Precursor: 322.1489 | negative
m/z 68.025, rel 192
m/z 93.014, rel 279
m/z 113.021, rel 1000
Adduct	[M-H]-
Neutral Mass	323.1558
Formula	C15H19F2N5O
Fragments	113.021 C6H3F2-; 93.014 C6H2F-; 68.025 C2H2N3-
Rdbe	8
Smiles	CC(c1ccc(F)c(F)c1)N(C)C(=O)NCCCn1cncn1
Name	1-[1-(3,4-difluorophenyl)ethyl]-1-methyl-3-[3-(1H-1,2,4-triazol-1-yl)propyl]urea
Instrument	Bruker timsTOF Pro 2
Collision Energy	40 eV
Ccs	175.3
